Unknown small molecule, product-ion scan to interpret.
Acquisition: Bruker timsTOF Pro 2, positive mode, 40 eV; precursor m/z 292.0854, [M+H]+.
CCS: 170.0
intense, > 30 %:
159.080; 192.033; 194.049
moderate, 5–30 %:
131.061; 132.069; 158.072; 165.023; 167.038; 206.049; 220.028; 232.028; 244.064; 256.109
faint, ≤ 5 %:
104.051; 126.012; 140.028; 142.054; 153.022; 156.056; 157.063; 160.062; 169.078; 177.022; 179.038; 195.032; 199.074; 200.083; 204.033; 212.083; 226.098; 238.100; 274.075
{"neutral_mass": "291.0775", "formula": "C14H14ClN3O2", "rdbe": "9", "groups": "amide; benzene ring; pyrazole; aryl chloride", "smiles": "O=C(Nc1ccc(Cl)cc1-n1cccn1)C1CCOC1"}
